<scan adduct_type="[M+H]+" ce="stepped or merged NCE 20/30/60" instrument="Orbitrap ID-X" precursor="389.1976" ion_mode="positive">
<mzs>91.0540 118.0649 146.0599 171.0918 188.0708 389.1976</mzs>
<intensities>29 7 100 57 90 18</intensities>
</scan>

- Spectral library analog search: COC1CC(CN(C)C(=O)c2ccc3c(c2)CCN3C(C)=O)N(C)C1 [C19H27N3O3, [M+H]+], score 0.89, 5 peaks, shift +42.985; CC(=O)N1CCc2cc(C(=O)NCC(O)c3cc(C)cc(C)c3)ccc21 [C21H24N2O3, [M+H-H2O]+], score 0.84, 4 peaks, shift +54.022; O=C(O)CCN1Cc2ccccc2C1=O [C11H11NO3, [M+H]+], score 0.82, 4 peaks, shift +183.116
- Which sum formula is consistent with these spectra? C23H24N4O2
- Which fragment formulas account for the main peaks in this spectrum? 188.0708 C11H10NO2+, 171.0918 C11H11N2+, 146.0599 C9H8NO+
- 2D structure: CC(=O)N1CCc2cc(C(=O)N(C)Cc3nccn3Cc3ccccc3)ccc21
